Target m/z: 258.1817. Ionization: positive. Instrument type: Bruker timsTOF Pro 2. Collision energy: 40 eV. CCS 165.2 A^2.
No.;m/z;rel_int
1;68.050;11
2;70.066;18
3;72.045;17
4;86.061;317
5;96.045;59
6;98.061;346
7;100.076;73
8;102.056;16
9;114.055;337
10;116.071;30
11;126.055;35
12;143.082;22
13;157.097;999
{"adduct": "[M+H]+", "formula": "C12H23N3O3", "smiles": "CNC(=O)C1CN(CC(=O)NC(C)(C)C)CCO1", "name": "4-[(tert-butylcarbamoyl)methyl]-N-methylmorpholine-2-carboxamide"}
